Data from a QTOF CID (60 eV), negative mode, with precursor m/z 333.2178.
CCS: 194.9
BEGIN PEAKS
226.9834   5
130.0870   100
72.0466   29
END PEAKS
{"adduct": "[M-H]-", "candidate_formulas": "C19H30N2O3 (-1.7 ppm), C12H27FN8O2 (+2.9 ppm), C17H35O4P (-6.6 ppm); 16 CHNOPSFCl formulas within 10 ppm", "formula": "C19H30N2O3", "fragments": "130.0870 C6H12NO2-; 72.0466 C3H6NO-", "smiles": "CC(O)CN(C(=O)NC1CCC(c2ccccc2)CC1)C(C)CO", "name": "3-(1-hydroxypropan-2-yl)-3-(2-hydroxypropyl)-1-(4-phenylcyclohexyl)urea"}
